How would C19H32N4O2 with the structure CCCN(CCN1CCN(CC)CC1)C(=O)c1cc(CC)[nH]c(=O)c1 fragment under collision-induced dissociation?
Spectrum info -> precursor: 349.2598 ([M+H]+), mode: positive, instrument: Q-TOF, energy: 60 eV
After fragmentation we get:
# s, > 30 %
122.061	150.056	193.098
# m, 5–30 %
77.040	79.055	94.066	104.050	138.092	149.072	160.064	165.103	175.087	235.145
# w, ≤ 5 %
120.082	132.069	147.092	148.077	163.087	166.096
CCS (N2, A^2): 193.0
